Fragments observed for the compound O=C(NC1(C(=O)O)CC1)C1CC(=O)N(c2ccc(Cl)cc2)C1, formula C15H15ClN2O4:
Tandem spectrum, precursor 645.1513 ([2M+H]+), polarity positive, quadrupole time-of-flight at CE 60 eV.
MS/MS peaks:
138.0549: 8 / 140.0265: 100 / 156.0665: 2 / 166.0491: 9 / 184.0608: 16 / 194.0378: 14 / 305.0683: 4 / 323.0800: 7
